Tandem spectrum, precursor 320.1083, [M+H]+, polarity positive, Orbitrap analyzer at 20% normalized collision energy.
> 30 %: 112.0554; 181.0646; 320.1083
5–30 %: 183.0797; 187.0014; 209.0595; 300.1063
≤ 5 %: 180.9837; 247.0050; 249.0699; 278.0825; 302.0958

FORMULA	C20H14FNO2
GROUPS	amide, benzene ring, furan, aryl fluoride
SMILES	O=C(Cc1coc2ccc3ccccc3c12)Nc1ccccc1F
